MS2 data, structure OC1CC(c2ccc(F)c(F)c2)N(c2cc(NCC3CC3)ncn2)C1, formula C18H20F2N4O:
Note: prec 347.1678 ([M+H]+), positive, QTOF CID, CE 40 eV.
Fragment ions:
109.040 / 11, 148.075 / 12, 153.078 / 86 (C6H9N4O+), 163.089 / 21, 165.077 / 36 (C7H9N4O+), 178.121 / 21, 207.124 / 100 (C10H15N4O+), 275.111 / 19 (C14H13F2N4+), 293.121 / 88 (C14H15F2N4O+), 305.120 / 16 (C15H15F2N4O+), 329.157 / 15 (C18H19F2N4+), 347.168 / 75 (C18H21F2N4O+)
